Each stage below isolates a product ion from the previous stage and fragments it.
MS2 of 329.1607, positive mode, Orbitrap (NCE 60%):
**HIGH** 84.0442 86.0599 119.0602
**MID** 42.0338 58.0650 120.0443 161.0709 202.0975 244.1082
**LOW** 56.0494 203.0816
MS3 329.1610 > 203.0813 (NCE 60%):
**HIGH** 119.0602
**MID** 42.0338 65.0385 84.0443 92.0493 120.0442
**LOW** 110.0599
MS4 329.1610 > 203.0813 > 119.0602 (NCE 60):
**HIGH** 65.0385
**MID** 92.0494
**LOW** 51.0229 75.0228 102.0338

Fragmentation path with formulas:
C17H21N4O3+ -(C6H10N2O)-> C11H11N2O2+
- Ionization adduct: [M+H]+
- Composition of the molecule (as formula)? C17H20N4O3
- Structure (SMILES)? Cc1cc(=O)nc(-c2ccc(NC(=O)CC3COCCN3)cc2)[nH]1
